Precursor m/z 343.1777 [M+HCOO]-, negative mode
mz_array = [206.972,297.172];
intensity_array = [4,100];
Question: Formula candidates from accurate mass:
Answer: C17H22N4O (+0.5 ppm), C9H24ClFN8 (-0.5 ppm), C13H27FO6 (+1.1 ppm), C12H22F4N4 (+4.8 ppm), C16H26O5 (+4.9 ppm); 8 CHNOPSFCl formulas within 5 ppm
Question: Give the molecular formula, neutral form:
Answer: C17H22N4O
Question: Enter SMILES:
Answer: O=C(NC1CCN(c2nc3ccccc3[nH]2)CC1)C1CCC1
Question: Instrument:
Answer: Orbitrap ID-X
Question: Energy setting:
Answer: NCE 15
